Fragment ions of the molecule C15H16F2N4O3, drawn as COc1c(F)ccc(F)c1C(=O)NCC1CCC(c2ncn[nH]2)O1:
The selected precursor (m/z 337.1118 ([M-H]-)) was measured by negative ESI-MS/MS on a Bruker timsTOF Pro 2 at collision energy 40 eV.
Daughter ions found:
(89.0031 13%)
(93.0141 18%) [C6H2F-]
(108.0565 7%) [C5H6N3-]
(109.0092 11%) [C6H2FO-]
(113.0203 40%) [C6H3F2-]
(129.0153 100%) [C6H3F2O-]
